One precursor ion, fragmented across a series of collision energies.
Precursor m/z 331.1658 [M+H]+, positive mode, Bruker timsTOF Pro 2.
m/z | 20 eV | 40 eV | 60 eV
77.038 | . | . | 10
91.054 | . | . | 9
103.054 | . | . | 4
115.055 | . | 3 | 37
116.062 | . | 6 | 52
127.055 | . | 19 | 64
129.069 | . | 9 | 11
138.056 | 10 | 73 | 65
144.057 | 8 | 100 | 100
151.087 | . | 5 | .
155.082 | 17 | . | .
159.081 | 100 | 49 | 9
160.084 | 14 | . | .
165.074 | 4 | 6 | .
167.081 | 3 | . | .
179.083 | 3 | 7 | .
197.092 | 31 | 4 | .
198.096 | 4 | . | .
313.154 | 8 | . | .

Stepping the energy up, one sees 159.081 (C11H11O+) lose its lead to 144.057 (C10H8O+).
Formula	C18H22N2O4
Smiles	COc1cccc(C2CC(O)CN2C(=O)c2cc(C(C)C)on2)c1
Name	5-(3-methoxyphenyl)-1-[5-(propan-2-yl)-1,2-oxazole-3-carbonyl]pyrrolidin-3-ol
